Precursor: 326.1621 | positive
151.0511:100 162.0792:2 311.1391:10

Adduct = [M+H]+
Candidate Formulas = C16H24ClN3O2 (-2.7 ppm), C17H19N5O2 (+2.9 ppm), C17H27NOS2 (+4.4 ppm), C15H29Cl2NO2 (-8.3 ppm); 30 CHNOPSFCl formulas within 10 ppm
Formula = C17H19N5O2
Smiles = Cc1cc(NC(=O)c2cc3n(n2)CCCO3)c(C#N)cc1N(C)C
Instrument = Bruker timsTOF Pro 2
Collision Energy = 40 eV
Ccs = 189.9
